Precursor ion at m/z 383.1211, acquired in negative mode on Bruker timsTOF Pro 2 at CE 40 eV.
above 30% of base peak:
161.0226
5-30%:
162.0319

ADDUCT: [M+HCOO]-
NEUTRAL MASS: 338.1242
FORMULA: C17H17F3N2O2
RDBE: 9
SMILES: N(C(=O)C(C)Oc1ccccc1C(F)(F)F)C(C)c1cccnc1
NAME: N-[1-(pyridin-3-yl)ethyl]-2-[2-(trifluoromethyl)phenoxy]propanamide
